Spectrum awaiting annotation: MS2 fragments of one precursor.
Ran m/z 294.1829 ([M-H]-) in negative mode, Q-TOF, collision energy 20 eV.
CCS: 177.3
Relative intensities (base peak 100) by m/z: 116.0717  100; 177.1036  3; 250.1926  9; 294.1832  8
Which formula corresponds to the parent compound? C15H25N3O3
Enter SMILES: CCCN(CC(=O)O)C(=O)Cc1c(CC)nn(C)c1CC
Annotated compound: 2-[2-(3,5-diethyl-1-methyl-1H-pyrazol-4-yl)-N-propylacetamido]acetic acid
